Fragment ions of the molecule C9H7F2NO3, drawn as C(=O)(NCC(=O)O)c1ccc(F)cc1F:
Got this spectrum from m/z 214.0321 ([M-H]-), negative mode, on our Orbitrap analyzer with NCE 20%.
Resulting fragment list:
95.0298 = 6 [C6H4F-] | 100.0035 = 6 [C3H2NO3-] | 110.0407 = 5 [C6H5FN-] | 113.0204 = 61 [C6H3F2-] | 120.0250 = 55 [C7H3FN-] | 122.0406 = 7 [C7H5FN-] | 123.0246 = 14 [C7H4FO-] | 138.0355 = 5 [C7H5FNO-] | 150.0354 = 100 [C8H5FNO-] | 157.0096 = 2 | 166.0303 = 10 [C8H5FNO2-] | 170.0416 = 12 [C8H6F2NO-] | 194.0251 = 17 [C9H5FNO3-] | 214.0314 = 17 [C9H6F2NO3-]
